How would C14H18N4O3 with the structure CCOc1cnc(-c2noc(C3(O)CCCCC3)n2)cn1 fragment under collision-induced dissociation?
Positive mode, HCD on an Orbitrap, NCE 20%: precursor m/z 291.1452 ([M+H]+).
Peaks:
mz = np.array([81.0698, 99.0803, 109.0647, 137.0457, 165.0769, 193.0718, 273.1344, 291.1450])
RelativeIntensity = np.array([47, 31, 21, 11, 100, 36, 23, 13])
annotation = ["C6H9+", "C6H11O+", "", "C5H5N4O+", "C7H9N4O+", "C8H9N4O2+", "C14H17N4O2+", "C14H19N4O3+"]
